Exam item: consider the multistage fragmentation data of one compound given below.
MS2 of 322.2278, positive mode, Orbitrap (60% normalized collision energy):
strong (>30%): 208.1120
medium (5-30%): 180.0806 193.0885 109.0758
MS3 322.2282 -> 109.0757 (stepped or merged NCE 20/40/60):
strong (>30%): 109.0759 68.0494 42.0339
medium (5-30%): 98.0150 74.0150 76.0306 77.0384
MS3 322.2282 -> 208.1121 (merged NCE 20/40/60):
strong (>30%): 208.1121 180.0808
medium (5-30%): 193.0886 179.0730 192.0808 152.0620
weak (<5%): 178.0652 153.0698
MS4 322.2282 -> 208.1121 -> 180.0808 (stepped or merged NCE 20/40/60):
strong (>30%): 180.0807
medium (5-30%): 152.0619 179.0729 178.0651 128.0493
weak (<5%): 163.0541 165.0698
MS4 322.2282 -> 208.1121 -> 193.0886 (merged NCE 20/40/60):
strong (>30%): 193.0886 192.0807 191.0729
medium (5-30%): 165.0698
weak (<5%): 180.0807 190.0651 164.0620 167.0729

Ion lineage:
C21H28N3+ -(C6H14N2)-> C15H14N+ -(C2H4)-> C13H10N+
C21H28N3+ -(C6H14N2)-> C15H14N+ -(CH3)-> C14H11N+
adduct	[M+H]+
formula	C21H27N3
name	1-(9-ethyl-9H-carbazol-3-yl)-N-(piperidin-4-ylmethyl)methanamine
smiles	c1cc(CNCC2CCNCC2)cc2c3ccccc3n(CC)c12
